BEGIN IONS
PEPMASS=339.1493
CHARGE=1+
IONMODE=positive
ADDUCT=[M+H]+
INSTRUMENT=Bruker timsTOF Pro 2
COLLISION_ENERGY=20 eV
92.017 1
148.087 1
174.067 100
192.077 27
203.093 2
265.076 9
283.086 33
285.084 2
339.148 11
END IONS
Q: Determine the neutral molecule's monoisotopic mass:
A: 338.1413
Q: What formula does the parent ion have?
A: C15H23N4O3S+
Q: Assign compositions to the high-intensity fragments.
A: 283.086 C11H15N4O3S+, 265.076 C11H13N4O2S+, 174.067 C9H8N3O+
Q: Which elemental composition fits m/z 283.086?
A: C11H15N4O3S+
Q: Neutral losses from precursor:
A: C4H8 (butene) to 283.086
Q: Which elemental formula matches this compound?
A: C15H22N4O3S
Q: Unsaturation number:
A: 7
Q: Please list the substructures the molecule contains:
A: amide, pyrazole
Q: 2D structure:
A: Cn1ncc(C(=O)NCCS(=O)(=O)C(C)(C)C)c1-n1cccc1
